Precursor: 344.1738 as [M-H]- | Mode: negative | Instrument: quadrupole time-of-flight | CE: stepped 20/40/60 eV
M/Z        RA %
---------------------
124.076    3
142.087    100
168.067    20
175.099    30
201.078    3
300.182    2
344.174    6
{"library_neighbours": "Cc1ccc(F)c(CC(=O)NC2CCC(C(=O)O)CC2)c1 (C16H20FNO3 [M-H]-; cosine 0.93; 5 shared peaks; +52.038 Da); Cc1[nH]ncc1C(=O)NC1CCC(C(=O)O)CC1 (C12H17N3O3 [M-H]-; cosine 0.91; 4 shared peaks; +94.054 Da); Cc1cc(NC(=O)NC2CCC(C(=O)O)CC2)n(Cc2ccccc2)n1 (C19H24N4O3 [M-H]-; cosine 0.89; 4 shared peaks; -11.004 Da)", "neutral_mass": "345.1801", "formula": "C17H23N5O3", "precursor_ion": "C17H22N5O3-", "fragments": "175.099 C9H11N4-, 168.067 C8H10NO3-, 142.087 C7H12NO2-", "smiles": "O=C(O)C1CCC(NC(=O)Nc2ccc3nnc(C(C)C)n3c2)CC1"}
